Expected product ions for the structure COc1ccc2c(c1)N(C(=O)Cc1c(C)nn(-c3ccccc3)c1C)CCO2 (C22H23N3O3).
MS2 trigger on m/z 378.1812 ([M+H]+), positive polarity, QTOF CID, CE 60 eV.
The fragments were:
strong (>30%): 144.0817 185.1083
medium (5-30%): 118.0661 128.0502 130.0662 143.0721 168.0817 169.0789 171.0925
weak (<5%): 103.0550 115.0549 127.0552 136.0768 167.0738 213.1032
